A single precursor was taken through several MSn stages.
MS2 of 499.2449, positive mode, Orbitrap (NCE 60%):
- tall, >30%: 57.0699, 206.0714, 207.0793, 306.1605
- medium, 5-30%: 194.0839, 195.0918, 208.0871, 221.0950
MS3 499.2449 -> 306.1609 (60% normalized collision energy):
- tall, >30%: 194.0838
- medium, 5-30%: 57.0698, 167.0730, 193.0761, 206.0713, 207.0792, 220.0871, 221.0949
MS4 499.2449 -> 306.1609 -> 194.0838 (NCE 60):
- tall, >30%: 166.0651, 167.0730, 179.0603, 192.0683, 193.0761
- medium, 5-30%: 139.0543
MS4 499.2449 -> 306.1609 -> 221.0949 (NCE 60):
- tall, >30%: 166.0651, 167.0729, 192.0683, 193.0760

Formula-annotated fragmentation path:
C28H31N6O3+ -(C9H11N3O2)-> C19H20N3O+ -(C6H10NO)-> C13H10N2+
C28H31N6O3+ -(C9H11N3O2)-> C19H20N3O+ -(C5H9O)-> C14H11N3+
1. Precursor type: [M+H]+
2. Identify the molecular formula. C28H30N6O3
3. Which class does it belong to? Organoheterocyclic compounds > Benzodiazepines > 1,4-benzodiazepines
4. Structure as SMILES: CNc1cccc(NC(=O)NC2N=C(c3ccccn3)c3ccccc3N(CC(=O)C(C)(C)C)C2=O)c1
5. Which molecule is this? Sograzepide
